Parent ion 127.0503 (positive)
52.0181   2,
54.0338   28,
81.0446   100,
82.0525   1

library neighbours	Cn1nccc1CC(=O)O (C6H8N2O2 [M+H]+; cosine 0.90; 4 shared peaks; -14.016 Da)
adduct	[M+H]+
candidate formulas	C5H6N2O2 (+0.8 ppm)
formula	C5H6N2O2
fragments	81.0446 C4H5N2+
neutral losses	CH2O2 (formic acid (or H2O + CO)) to 81.0446
smiles	O=C(O)Cc1cnc[nH]1
name	4-imidazoleacetate
reported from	Homo sapiens
instrument	Orbitrap ID-X
collision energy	NCE 60
